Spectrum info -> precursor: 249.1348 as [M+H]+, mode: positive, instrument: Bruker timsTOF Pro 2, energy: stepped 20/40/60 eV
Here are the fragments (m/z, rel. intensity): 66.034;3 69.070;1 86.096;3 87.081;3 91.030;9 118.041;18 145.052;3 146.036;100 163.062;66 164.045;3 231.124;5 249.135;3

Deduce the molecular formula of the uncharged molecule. C12H16N4O2. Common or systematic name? N-(3-hydroxy-2-methylbutan-2-yl)imidazo[1,2-a]pyrimidine-2-carboxamide. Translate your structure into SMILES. CC(O)C(C)(C)NC(=O)c1cn2cccnc2n1.
